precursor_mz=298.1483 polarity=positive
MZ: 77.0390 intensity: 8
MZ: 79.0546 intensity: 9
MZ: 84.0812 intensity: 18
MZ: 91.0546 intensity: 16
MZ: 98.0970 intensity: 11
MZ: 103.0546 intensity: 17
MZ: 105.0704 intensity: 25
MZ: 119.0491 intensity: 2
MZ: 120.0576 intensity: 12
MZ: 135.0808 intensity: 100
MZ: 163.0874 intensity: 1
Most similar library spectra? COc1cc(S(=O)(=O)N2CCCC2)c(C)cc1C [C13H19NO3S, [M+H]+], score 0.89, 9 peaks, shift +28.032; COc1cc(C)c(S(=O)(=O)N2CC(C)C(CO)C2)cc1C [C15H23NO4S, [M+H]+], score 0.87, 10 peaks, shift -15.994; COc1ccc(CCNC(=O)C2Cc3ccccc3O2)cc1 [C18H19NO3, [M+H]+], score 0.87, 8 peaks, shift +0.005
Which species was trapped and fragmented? [M+H]+
Formulas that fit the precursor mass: C10H18F3N5O2 (-0.8 ppm), C8H23N7OS2 (+1.6 ppm), C15H23NO3S (+3.9 ppm), C16H16FN5 (+6.9 ppm), C12H21F2NO5 (+7.6 ppm); 20 CHNOPSFCl formulas within 10 ppm
Give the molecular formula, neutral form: C15H23NO3S
Which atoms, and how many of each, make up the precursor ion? C15H24NO3S+
Give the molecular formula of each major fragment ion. 135.0808 C9H11O+; 105.0704 C8H9+; 103.0546 C8H7+; 91.0546 C7H7+; 84.0812 C5H10N+
Any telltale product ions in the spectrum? 84.0812 = tetrahydropyridinium (piperidine type); 77.0390 = phenyl
Which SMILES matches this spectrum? COc1cc(S(=O)(=O)N2CCCCC2C)c(C)cc1C
MS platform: Bruker timsTOF Pro 2
Which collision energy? 40 eV
